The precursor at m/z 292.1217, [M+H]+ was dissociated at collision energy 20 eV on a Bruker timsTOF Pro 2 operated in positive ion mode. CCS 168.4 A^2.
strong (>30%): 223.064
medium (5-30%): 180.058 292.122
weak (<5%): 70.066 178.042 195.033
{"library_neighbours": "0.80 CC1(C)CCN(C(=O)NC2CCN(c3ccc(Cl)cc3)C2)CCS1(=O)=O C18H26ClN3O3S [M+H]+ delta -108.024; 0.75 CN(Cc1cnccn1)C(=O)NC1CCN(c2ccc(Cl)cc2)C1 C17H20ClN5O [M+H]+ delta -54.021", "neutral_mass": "291.1138", "candidate_formulas": "C15H18ClN3O (+2.0 ppm), C8H20F2N3O4P (-5.2 ppm), C9H20ClF2N3O3 (-5.8 ppm), C10H18ClF4N3 (+6.5 ppm), C12H22ClN3OS (-9.6 ppm); 30 CHNOPSFCl formulas within 10 ppm", "formula": "C15H18ClN3O", "smiles": "C=C1CN(C(=O)NC2CCN(c3ccc(Cl)cc3)C2)C1"}
